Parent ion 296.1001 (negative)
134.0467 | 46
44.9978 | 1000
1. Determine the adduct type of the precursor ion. [M+HCOO]-
2. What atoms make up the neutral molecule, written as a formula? C10H13N5O3
3. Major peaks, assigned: 134.0467 C5H4N5-
4. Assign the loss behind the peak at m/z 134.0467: C6H10O5
5. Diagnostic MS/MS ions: 134.0467 = deprotonated adenine
6. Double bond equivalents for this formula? 7
7. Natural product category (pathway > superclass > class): Carbohydrates; Nucleosides; Purine nucleos(t)ides
8. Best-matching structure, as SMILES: Nc1ncnc2c1ncn2C1OC(CO)CC1O
9. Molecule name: Cordycepin
10. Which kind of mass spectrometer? Orbitrap ID-X
11. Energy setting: NCE 60%
